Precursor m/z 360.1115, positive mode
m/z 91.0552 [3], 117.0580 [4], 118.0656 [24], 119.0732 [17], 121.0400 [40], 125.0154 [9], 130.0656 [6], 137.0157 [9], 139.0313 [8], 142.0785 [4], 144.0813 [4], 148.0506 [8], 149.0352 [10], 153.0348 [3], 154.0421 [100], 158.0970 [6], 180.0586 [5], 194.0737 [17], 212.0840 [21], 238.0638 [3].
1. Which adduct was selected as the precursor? [M+H]+
2. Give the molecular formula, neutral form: C18H18ClN3O3
3. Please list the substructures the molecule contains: amide; nitrile; benzene ring; morpholine; aryl chloride
4. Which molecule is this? 3-{2-[2-(2-chlorophenyl)-5-methylmorpholin-4-yl]-2-oxoethyl}-5-methyl-1,2-oxazole-4-carbonitrile
5. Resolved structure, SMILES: Cc1onc(CC(=O)N2CC(c3ccccc3Cl)OCC2C)c1C#N
6. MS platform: Bruker timsTOF Pro 2
7. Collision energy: 40 eV
8. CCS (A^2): 177.9
